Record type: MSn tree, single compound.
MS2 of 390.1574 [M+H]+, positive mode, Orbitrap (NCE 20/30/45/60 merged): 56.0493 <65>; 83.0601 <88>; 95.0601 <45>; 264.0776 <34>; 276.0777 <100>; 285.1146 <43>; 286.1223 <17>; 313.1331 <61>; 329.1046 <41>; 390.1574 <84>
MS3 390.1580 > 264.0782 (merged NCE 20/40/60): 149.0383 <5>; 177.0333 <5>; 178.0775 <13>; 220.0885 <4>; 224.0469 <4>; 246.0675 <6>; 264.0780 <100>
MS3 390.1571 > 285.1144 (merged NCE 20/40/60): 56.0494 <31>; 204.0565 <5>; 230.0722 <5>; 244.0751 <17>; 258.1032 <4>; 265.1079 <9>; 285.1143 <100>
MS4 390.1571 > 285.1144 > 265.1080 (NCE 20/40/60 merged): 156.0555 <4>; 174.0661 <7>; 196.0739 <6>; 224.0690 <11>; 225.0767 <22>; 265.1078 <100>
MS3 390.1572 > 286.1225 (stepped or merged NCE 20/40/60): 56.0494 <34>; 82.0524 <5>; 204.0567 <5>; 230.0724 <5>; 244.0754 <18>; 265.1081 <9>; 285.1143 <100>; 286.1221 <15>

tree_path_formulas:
C18H21FN5O4+ -(C6H10N2O)-> C12H11FN3O3+
C18H21FN5O4+ -(C3H7NO3)-> C15H14FN4O+ -(FH)-> C15H13N4O+
Formula	C18H20FN5O4
Class	Organoheterocyclic compounds > Diazanaphthalenes > Naphthyridines
Name	Gemifloxacin
Smiles	CON=C1CN(c2nc3c(cc2F)c(=O)c(C(=O)O)cn3C2CC2)CC1CN
